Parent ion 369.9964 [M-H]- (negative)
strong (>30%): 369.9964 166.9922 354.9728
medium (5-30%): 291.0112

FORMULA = C13H7F6NO3S
CLASS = Benzene and substituted derivatives / Sulfanilides
SMILES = c1(F)cc(NS(=O)(=O)c2c(F)c(F)c(F)c(F)c2F)ccc1OC
NAME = Batabulin
INSTRUMENT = Orbitrap ID-X
COLLISION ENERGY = 20% (normalized)
